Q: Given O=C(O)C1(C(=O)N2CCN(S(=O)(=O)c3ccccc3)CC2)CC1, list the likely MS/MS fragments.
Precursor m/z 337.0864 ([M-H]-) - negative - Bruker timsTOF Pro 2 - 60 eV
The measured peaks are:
77.0409 ... 7, 83.0510 ... 100, 110.0621 ... 99, 141.0016 ... 5, 156.0123 ... 5
CCS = 176.5
